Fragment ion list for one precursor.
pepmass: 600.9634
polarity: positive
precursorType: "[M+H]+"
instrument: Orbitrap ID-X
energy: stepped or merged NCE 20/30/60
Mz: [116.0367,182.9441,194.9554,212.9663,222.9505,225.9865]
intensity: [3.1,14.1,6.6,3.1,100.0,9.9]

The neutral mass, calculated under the [M+H]+ assumption, is 600.9634 - 1.0073 = 599.9561 Da.
Elemental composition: C25H19Br2ClN4O2, -0.3 ppm, RDBE 17.
Fragment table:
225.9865 C9H9BrNO+, loss of C16H11BrClN3O
222.9505 C8H4BrN2O+, loss of C17H16BrClN2O
194.9554 C7H4BrN2+, loss of C18H16BrClN2O2
182.9441 C7H4BrO+, loss of C18H16BrClN4O
116.0367 C7H4N2+, loss of C18H16Br2ClN2O2
Substructures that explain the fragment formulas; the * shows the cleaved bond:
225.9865 *CCN(*)C(=O)c1ccc(Br)cc1
222.9505 *C(=O)c1cnn2cc(Br)ccc12
194.9554 *c1cnn2cc(Br)ccc12
182.9441 *C(=O)c1ccc(Br)cc1
Here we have eIF4A3-IN-2, C25H19Br2ClN4O2, whose SMILES is O=C(c1cnn2cc(Br)ccc12)N1CCN(C(=O)c2ccc(Br)cc2)C(c2ccc(Cl)cc2)C1.
